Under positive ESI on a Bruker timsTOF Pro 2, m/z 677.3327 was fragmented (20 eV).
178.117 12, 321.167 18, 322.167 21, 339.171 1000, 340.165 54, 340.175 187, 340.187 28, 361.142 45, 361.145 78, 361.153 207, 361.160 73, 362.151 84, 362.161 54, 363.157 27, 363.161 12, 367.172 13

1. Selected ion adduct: [2M+H]+
2. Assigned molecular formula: C20H22N2O3
3. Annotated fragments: 339.171 C20H23N2O3+
